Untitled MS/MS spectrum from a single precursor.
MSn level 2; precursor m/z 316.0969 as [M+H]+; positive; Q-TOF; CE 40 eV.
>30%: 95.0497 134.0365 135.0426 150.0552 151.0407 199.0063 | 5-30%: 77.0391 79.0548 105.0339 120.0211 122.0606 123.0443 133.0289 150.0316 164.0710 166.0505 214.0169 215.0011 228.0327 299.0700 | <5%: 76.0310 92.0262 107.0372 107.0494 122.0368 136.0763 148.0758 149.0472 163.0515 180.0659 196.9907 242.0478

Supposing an [M+H]+ ion, M works out to 316.0969 - 1.0073 = 315.0896 Da.
54 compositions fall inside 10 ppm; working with C12H17N3O5S (+2.3 ppm; RDBE 6).
Which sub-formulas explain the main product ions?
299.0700 C12H15N2O5S+, loss of ammonia (H3N)
199.0063 C8H7O4S+, loss of C4H11N3O
150.0552 C8H8NO2+, loss of C4H10N2O3S
135.0426 C8H7O2+, loss of C4H11N3O3S; methylenedioxybenzyl or methoxybenzoyl
133.0289 C8H5O2+, loss of C4H13N3O3S
122.0606 C7H8NO+, loss of C5H10N2O4S
77.0391 C6H5+, loss of C6H13N3O5S; phenyl
Conclusion: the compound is CNC(=O)CN(C)S(=O)(=O)c1ccc(OC)c(C(N)=O)c1, formula C12H17N3O5S.
